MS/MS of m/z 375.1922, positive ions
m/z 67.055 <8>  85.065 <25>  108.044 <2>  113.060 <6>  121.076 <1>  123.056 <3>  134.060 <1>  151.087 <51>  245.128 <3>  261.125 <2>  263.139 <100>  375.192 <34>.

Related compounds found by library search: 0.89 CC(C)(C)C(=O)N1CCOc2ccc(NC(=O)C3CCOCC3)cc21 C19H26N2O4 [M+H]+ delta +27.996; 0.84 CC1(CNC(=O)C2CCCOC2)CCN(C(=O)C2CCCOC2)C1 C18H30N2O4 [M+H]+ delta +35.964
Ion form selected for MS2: [M+H]+
What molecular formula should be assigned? C20H26N2O5
Deduced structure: C1CN(C(=O)C2CCOCC2)c2cccc(NC(=O)C3CCOCC3)c2O1
Instrument: Bruker timsTOF Pro 2
Collision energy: stepped 20/40/60 eV
CCS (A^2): 198.5
